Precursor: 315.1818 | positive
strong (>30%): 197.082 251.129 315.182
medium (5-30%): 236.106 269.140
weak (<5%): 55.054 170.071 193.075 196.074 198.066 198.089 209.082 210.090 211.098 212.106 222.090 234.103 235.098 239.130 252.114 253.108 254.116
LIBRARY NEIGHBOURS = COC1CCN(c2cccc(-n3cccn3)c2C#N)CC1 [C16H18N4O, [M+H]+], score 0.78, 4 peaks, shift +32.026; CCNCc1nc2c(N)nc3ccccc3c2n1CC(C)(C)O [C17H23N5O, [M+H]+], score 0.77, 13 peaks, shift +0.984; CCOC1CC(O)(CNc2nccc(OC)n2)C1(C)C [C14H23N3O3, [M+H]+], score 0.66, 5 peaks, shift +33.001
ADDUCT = [M+H]+
FORMULA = C17H22N4O2
FRAGMENTS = 269.140 C15H17N4O+, 251.129 C15H15N4+, 235.098 C14H11N4+, 197.082 C11H9N4+
SMILES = CCOCc1nc2c(N)nc3ccccc3c2n1CC(C)(C)O
INSTRUMENT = Orbitrap ID-X
COLLISION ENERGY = stepped or merged NCE 20/45/60
